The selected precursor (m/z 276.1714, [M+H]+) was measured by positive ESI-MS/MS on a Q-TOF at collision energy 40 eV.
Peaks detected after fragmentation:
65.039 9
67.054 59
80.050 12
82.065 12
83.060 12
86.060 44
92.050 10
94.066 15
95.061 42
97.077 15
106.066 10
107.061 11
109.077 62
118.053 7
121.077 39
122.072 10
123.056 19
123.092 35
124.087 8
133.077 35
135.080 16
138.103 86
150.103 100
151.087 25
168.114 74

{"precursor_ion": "C15H22N3O2+", "fragments": "168.114 C8H14N3O+; 150.103 C8H12N3+; 138.103 C7H12N3+; 109.077 C6H9N2+; 67.054 C5H7+", "formula": "C15H21N3O2", "smiles": "O=C(CC1C=CCC1)NC1CCOC1c1cnn(C)c1", "name": "2-(cyclopent-2-en-1-yl)-N-[(2R,3S)-2-(1-methyl-1H-pyrazol-4-yl)oxolan-3-yl]acetamide"}
